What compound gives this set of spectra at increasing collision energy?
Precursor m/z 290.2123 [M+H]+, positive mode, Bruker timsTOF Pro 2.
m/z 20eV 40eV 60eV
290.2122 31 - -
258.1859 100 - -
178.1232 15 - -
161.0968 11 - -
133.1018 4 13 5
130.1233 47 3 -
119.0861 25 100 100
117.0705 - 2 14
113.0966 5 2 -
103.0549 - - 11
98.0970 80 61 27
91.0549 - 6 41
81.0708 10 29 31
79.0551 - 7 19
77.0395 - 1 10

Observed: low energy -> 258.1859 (C17H24NO+) base peak; high energy -> 119.0861 (C9H11+) base peak.
- Which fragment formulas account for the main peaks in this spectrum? 258.1859 C17H24NO+; 178.1232 C11H16NO+; 161.0968 C11H13O+; 133.1018 C10H13+; 130.1233 C7H16NO+; 119.0861 C9H11+; 117.0705 C9H9+; 103.0549 C8H7+
- What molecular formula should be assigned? C18H27NO2
- Resolved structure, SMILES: COC1CCCCC1NC(=O)CCc1ccc(C)cc1C
- Compound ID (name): 3-(2,4-dimethylphenyl)-N-[(1S,2S)-2-methoxycyclohexyl]propanamide
